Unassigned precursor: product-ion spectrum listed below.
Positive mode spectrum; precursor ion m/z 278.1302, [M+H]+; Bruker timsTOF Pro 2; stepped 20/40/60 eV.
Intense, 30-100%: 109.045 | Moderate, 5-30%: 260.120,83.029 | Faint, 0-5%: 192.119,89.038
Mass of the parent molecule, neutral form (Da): 277.1227
What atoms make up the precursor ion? C14H17FN3O2+
What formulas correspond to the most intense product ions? 260.120 C14H15FN3O+; 109.045 C7H6F+
What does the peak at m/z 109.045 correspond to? C7H6F+
Observed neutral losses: H2O (water) to 260.120
Diagnostic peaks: 109.045 = fluorobenzyl
Which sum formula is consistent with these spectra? C14H16FN3O2
Count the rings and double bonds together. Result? 8
Structural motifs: carboxylic acid; benzene ring; aryl fluoride
Annotated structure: CC(C)(C)c1c(C(=O)O)nnn1Cc1ccccc1F
Chemical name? 5-tert-butyl-1-[(2-fluorophenyl)methyl]-1H-1,2,3-triazole-4-carboxylic acid
